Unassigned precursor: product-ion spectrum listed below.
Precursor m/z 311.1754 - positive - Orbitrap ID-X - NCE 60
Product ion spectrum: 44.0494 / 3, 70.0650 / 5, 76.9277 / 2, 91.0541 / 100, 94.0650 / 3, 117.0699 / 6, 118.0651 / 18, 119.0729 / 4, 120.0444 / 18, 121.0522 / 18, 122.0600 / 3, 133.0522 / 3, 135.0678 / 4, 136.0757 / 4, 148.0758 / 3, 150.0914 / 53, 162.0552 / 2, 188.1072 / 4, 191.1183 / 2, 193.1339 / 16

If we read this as [M+H]+, the neutral should be 311.1754 - 1.0073 = 310.1681 Da.
There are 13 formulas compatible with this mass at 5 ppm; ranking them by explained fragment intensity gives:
C19H22N2O2 0.0 ppm, 99%
C16H23FN2O3 -3.7 ppm, 99%
C12H19FN8O +5.0 ppm, 98%
C14H23ClN6 +2.7 ppm, 60%
C12H22N8S -2.2 ppm, 51%
Rather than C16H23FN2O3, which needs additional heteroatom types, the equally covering C19H22N2O2 is selected (0.0 ppm, RDBE 10).
Here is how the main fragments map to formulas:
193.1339 C11H17N2O+, loss of C8H6O
150.0914 C9H12NO+, loss of C10H11NO
121.0522 C7H7NO+, loss of C12H16NO
120.0444 C7H6NO+, loss of C12H17NO
118.0651 C8H8N+, loss of C11H15NO2
117.0699 C9H9+, loss of C10H14N2O2
91.0541 C7H7+, loss of C12H16N2O2; benzyl/tropylium
Thus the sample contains PTGR2-IN-1 (C19H22N2O2), drawn as C(=O)(Cc1ccccc1)N1CCN(c2ccccc2OC)CC1.
